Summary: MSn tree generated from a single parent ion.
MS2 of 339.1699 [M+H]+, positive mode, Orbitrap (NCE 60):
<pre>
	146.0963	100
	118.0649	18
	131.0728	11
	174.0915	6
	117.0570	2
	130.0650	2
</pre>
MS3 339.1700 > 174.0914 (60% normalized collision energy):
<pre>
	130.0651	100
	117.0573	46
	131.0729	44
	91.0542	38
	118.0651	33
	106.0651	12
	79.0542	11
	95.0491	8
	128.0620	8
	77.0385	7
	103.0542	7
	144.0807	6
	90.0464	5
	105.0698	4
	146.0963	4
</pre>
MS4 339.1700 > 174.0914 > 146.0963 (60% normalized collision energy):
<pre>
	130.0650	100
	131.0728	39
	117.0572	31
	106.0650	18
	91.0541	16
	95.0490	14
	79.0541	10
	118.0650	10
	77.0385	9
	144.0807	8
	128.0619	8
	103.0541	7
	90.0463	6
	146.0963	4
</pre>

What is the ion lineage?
C20H23N2O3+ -(C9H11NO2)-> C11H12NO+ -(CO)-> C10H12N+
1. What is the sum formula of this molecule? C20H22N2O3
2. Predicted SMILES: O=C(CN1C(=O)CCCc2ccccc21)NCCOc1ccccc1
